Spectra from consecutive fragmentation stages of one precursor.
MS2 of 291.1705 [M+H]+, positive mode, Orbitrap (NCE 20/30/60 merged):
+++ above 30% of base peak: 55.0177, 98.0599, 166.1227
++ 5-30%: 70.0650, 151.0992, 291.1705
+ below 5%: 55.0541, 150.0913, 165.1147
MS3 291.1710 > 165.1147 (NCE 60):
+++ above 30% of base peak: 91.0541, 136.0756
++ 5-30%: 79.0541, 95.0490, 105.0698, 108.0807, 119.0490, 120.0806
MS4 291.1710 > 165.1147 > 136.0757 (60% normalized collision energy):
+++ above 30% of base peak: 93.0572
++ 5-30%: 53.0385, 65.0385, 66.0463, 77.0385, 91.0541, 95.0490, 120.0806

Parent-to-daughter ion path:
C16H23N2O3+ -(C6H8NO2)-> C10H15NO+ -(C2H5)-> C8H10NO+
Predicted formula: C16H22N2O3. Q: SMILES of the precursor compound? COc1cc(C)c(NC(=O)C2CCCC(=O)N2)c(C)c1C.
